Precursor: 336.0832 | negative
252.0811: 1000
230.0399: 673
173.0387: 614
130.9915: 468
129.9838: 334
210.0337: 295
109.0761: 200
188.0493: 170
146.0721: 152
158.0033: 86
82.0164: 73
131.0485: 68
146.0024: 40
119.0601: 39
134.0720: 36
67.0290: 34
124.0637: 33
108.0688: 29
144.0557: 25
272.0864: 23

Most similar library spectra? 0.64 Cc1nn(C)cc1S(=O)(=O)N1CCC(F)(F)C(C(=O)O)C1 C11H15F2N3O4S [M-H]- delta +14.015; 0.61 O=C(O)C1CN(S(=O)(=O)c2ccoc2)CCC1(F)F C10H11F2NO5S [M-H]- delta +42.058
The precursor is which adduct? [M-H]-
Molecular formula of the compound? C12H17F2N3O4S
Which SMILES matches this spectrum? CC(C)n1cnc(S(=O)(=O)N2CCC(F)(F)C(C(=O)O)C2)c1
Identified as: 4,4-difluoro-1-{[1-(propan-2-yl)-1H-imidazol-4-yl]sulfonyl}piperidine-3-carboxylic acid
Which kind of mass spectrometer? Bruker timsTOF Pro 2
CE: 40 eV
CCS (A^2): 176.6
